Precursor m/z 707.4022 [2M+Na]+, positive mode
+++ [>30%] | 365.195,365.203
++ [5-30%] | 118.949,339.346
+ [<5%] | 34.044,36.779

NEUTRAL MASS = 342.2056
FORMULA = C19H26N4O2
RDBE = 9
INSTRUMENT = Bruker timsTOF Pro 2
COLLISION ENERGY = 60 eV
CCS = 264.5
